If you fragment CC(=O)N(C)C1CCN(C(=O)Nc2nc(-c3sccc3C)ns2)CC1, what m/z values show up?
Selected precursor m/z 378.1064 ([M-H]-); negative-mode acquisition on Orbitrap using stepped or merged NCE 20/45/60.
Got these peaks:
m/z 41.9981:4 57.9752:2 72.0450:8 137.0177:3 150.0667:9 181.1088:16 223.1198:100 378.1064:57.
